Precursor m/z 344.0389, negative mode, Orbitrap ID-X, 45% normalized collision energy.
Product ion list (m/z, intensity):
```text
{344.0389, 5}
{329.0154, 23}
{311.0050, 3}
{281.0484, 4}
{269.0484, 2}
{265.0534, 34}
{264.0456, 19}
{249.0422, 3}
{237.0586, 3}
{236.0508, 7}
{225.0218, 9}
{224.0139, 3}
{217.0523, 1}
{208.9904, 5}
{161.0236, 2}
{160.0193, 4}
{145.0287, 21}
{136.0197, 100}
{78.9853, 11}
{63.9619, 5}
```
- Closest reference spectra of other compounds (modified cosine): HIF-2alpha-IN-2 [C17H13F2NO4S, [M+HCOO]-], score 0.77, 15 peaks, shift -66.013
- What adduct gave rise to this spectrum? [M-H]-
- Formula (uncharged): C17H12FNO4S
- Assign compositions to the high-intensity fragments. 329.0154 C16H8FNO4S-, 265.0534 C16H8FNO2-, 145.0287 C9H5O2-
- What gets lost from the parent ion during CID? CH3 (a methyl radical) to 329.0154
- Which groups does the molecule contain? sulfone, ketone, nitrile, benzene ring, aryl fluoride
- Give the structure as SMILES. CS(=O)(=O)c1ccc(Oc2cc(F)cc(C#N)c2)c2c1C(=O)CC2
